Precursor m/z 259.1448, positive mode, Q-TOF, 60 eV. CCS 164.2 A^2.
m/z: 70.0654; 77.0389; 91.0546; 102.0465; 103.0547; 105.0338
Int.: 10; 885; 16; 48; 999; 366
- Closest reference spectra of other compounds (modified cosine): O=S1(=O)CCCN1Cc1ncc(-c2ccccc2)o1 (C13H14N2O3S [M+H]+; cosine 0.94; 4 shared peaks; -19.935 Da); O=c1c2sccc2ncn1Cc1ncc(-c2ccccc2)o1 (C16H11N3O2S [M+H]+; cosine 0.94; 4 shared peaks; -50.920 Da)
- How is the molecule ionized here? [M+H]+
- Neutral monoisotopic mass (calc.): 258.1368
- Which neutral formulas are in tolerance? C10H21F3N2S (-0.9 ppm), C12H19FN2O3 (-1.7 ppm), C6H20FN6O2P (+2.3 ppm), C15H18N2O2 (+2.7 ppm), C13H23O3P (-3.7 ppm); 13 CHNOPSFCl formulas within 10 ppm
- Formula: C15H18N2O2
- What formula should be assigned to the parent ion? C15H19N2O2+
- Diagnostic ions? 77.0389 = phenyl
- Propose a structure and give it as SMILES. OCCN(Cc1ncc(-c2ccccc2)o1)C1CC1
- Common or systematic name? 2-{cyclopropyl[(5-phenyl-1,3-oxazol-2-yl)methyl]amino}ethan-1-ol
